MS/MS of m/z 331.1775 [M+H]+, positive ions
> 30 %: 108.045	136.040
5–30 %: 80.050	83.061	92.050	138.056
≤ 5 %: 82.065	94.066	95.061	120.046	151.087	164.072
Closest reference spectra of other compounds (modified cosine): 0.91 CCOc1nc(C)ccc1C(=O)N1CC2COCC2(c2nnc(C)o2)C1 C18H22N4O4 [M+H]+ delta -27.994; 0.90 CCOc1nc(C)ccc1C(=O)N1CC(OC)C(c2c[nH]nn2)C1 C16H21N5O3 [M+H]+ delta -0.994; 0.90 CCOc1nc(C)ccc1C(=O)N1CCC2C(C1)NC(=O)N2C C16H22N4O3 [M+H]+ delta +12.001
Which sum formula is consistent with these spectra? C17H22N4O3
Which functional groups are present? amide; pyridine; pyrazole
Propose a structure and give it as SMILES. CCOc1nc(C)ccc1C(=O)NC1CCOC1c1ccnn1C
MS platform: Bruker timsTOF Pro 2
Which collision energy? 60 eV
CCS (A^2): 181.5
